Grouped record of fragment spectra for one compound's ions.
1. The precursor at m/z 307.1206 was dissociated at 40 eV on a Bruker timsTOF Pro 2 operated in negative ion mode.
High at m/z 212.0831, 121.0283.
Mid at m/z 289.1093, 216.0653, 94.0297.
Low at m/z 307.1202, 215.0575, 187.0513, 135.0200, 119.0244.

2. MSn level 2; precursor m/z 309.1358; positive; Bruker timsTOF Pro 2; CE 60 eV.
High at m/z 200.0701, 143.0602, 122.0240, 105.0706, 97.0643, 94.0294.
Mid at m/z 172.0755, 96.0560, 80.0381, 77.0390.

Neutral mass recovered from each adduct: 308.1279 from 307.1206 as [M-H]-, 308.1285 from 309.1358 as [M+H]+.
From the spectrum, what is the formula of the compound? C17H16N4O2. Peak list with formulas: from the [M-H]- precursor, 289.1093 C17H13N4O-, 216.0653 C10H8N4O2-, 215.0575 C10H7N4O2-, 212.0831 C12H10N3O-, 94.0297 C5H4NO-. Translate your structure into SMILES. O=C(Nc1cc(CCc2ccccc2)n[nH]1)c1ccc(O)nc1.
